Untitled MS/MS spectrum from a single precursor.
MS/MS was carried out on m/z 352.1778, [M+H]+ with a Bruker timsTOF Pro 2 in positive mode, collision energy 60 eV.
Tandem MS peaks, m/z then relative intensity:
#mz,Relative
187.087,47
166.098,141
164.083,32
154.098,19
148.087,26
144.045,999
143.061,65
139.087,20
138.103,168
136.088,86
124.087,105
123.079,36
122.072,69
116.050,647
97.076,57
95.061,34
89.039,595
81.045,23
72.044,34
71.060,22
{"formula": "C19H21N5O2", "smiles": "CN(C)c1nccc(C2CN(C(=O)c3cc4ccccc4[nH]3)CCO2)n1"}
